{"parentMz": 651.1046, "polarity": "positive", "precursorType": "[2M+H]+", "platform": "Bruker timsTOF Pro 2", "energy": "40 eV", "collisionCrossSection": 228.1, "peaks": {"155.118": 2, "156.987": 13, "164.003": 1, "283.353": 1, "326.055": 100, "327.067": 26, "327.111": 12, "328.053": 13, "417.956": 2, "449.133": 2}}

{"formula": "C13H12ClF4NO2", "groups": "amide; alcohol; benzene ring; piperidine; trifluoromethyl; aryl fluoride; aryl chloride", "smiles": "O=C(c1ccc(F)c(Cl)c1)N1CCC(O)(C(F)(F)F)CC1"}
